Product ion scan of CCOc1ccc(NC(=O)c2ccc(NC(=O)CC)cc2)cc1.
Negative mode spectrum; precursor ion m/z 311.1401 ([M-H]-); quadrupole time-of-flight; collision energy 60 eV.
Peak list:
| Product m/z | I | Ion |
| ---: | ---: | ---: |
| 147.0694 | 999 | C9H9NO- |
| 134.0252 | 421 | C7H4NO2- |
| 118.0301 | 952 | C7H4NO- |
| 107.0384 | 457 | C6H5NO- |
| 106.0298 | 165 | C6H4NO- |
| 92.0514 | 149 | C6H6N- |
| 91.0428 | 126 | C6H5N- |
| 78.0360 | 170 | C5H4N- |
Collision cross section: 188.5
